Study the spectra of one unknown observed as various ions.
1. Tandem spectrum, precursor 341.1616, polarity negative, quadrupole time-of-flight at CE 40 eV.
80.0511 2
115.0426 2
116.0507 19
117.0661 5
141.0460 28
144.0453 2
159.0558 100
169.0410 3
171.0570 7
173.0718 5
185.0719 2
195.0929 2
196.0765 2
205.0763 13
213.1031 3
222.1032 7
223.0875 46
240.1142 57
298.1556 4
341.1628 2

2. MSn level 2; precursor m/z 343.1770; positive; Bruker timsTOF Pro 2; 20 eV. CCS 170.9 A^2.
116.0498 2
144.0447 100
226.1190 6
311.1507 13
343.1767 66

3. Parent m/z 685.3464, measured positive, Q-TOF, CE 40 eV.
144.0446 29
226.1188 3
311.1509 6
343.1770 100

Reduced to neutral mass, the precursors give 342.1689 from 341.1616 as [M-H]-; 342.1697 from 343.1770 as [M+H]+; 342.1696 from 685.3464 as [2M+H]+.
- Give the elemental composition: C18H22N4O3
- Major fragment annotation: from the [M+H]+ precursor, 311.1507 C17H19N4O2+; 226.1190 C10H16N3O3+; 144.0447 C9H6NO+
- Give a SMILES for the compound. COCCN1C(=O)NC2CN(C(=O)c3cccc4cc[nH]c34)CCC21
